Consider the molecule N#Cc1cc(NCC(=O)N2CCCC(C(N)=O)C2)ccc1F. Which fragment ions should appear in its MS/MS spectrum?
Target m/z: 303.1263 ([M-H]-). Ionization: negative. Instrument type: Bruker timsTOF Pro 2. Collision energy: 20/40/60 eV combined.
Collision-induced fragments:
192.0573 / 999
303.1238 / 129 (C15H16FN4O2-)
120.0231 / 107
174.0467 / 72 (C9H5FN3-)
100.0197 / 65 (C7H2N-)
159.0364 / 27 (C9H4FN2-)
